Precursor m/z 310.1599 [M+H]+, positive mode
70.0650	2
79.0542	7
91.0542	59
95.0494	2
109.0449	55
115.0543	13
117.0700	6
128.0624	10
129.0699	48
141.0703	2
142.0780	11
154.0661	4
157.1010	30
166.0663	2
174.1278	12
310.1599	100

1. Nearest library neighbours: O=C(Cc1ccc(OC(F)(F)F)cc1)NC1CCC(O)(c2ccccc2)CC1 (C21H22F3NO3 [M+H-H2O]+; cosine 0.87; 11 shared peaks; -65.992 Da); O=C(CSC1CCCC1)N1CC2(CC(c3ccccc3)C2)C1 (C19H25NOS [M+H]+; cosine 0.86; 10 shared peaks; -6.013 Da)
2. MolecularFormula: C20H20FNO
3. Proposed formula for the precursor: C20H21FNO+
4. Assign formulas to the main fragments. 174.1278 C12H16N+; 157.1010 C12H13+; 142.0780 C11H10+; 129.0699 C10H9+; 128.0624 C10H8+; 115.0543 C9H7+; 109.0449 C7H6F+; 91.0542 C7H7+
5. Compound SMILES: O=C(Cc1ccc(F)cc1)N1CC2(CC(c3ccccc3)C2)C1
6. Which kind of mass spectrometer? Orbitrap ID-X
7. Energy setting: merged NCE 20/30/60
